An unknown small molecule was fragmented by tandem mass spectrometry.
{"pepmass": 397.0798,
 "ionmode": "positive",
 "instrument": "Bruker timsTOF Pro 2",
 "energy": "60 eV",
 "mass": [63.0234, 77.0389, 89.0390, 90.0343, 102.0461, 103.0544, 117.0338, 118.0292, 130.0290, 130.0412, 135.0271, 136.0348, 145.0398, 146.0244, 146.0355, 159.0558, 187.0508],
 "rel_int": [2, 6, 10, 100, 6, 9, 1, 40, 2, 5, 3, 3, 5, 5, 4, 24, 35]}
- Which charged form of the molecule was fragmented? [M+H]+
- Monoisotopic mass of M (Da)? 396.0715
- Which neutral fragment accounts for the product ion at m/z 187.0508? C9H10N2S2
- Deduce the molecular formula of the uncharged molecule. C19H16N4O2S2
- How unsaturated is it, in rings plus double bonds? 14
- Functional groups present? amide, benzene ring, thiophene, thiazole
- Which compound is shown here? 4-(5-methyl-1,3,4-oxadiazol-2-yl)-N-[5-methyl-4-(5-methylthiophen-2-yl)-1,3-thiazol-2-yl]benzamide
- Structure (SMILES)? c1(-c2ccc(C(=O)Nc3nc(-c4ccc(C)s4)c(C)s3)cc2)nnc(C)o1
